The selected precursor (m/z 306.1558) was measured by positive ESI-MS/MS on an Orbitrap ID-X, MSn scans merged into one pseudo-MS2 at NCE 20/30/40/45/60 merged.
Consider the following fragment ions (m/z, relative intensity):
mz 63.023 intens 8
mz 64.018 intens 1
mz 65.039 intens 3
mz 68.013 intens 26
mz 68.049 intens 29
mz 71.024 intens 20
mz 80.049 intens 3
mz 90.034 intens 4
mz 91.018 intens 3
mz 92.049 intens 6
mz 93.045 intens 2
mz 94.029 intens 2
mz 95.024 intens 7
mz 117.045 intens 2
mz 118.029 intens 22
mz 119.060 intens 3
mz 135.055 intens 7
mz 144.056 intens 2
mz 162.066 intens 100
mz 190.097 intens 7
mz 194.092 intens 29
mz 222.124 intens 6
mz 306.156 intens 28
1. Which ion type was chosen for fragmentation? [M+H]+
2. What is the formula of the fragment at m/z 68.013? C3H2NO+
3. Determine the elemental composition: C14H19N5O3
4. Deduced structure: c1c(OCC)ncnc1N1CC(OC)CC1c1nnc(C)o1
